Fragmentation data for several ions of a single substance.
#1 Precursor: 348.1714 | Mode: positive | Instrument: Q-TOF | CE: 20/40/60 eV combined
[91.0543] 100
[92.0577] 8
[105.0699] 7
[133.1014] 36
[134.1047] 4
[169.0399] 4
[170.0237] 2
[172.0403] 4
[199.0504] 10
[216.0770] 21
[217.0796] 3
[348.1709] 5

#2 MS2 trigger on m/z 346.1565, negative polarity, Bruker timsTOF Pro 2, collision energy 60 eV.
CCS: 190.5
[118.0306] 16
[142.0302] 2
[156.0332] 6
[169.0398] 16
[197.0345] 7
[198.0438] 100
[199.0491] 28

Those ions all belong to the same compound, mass 347.1641 from 348.1714 as [M+H]+; 347.1638 from 346.1565 as [M-H]-.
Composition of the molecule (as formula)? C21H21N3O2. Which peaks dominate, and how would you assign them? from the [M+H]+ precursor, 216.0770 C11H10N3O2+; 199.0504 C11H7N2O2+; 133.1014 C10H13+; 105.0699 C8H9+; 91.0543 C7H7+. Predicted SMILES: CC(C)C(NCc1nc2c(oc3ccccc32)c(=O)[nH]1)c1ccccc1.
